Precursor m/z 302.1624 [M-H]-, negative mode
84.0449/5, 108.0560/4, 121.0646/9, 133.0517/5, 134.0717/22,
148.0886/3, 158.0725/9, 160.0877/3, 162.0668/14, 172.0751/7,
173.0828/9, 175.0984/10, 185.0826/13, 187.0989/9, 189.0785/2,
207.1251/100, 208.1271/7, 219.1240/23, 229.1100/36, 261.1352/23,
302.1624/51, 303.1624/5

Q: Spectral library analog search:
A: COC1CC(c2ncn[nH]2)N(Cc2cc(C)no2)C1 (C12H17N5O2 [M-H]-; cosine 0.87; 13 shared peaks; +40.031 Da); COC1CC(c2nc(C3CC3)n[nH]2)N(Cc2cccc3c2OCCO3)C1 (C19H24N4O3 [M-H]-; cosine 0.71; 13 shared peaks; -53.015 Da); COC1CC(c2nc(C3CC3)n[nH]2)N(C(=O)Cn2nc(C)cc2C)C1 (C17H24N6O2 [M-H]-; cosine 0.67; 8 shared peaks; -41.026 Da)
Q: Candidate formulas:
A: C15H21N5O2 (+0.5 ppm), C12H25ClF3N3 (+2.5 ppm), C10H24F3N5S (-2.6 ppm), C13H26N3O3P (-5.0 ppm); 14 CHNOPSFCl formulas within 10 ppm
Q: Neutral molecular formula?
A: C15H21N5O2
Q: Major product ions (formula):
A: 261.1352 C13H17N4O2-; 229.1100 C12H13N4O-; 219.1240 C11H15N4O-; 207.1251 C10H15N4O-; 134.0717 C7H8N3-
Q: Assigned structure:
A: COC1CC(c2nc(C3CC3)n[nH]2)N(Cc2cc(C)no2)C1
Q: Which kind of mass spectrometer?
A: Bruker timsTOF Pro 2
Q: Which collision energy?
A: 20/40/60 eV combined
Q: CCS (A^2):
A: 200.6
